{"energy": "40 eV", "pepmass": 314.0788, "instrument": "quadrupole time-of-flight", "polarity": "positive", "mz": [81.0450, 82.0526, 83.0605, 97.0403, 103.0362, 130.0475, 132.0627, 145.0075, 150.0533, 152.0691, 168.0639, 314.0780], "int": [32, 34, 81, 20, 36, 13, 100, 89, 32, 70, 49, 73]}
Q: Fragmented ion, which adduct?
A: [M+H]+
Q: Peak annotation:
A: 152.0691 C6H9F3N+; 132.0627 C6H8F2N+; 83.0605 C4H7N2+
Q: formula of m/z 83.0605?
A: C4H7N2+
Q: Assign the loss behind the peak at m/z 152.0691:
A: C4H6N2O3S
Q: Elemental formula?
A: C10H14F3N3O3S
Q: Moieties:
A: alcohol; sulfonamide; piperidine; pyrazole; trifluoromethyl
Q: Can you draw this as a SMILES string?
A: Cn1nccc1S(=O)(=O)N1CCC(O)(C(F)(F)F)CC1
